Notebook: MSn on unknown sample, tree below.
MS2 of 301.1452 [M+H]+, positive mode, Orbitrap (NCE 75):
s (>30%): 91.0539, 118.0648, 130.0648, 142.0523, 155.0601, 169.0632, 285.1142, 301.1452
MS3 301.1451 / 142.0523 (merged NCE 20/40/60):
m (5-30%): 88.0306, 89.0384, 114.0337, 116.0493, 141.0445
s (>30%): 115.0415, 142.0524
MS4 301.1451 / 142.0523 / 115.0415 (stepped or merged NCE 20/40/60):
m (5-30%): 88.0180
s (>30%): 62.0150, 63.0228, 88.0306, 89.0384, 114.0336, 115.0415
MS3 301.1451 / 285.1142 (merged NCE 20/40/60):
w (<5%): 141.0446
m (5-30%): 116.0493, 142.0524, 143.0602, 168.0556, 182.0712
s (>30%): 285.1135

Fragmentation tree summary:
C19H17N4+, minus CH4 gives C18H13N4+
{"formula": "C19H16N4", "smiles": "Cc1ccc(-n2c(C)nc3ncnc(-c4ccccc4)c32)cc1"}
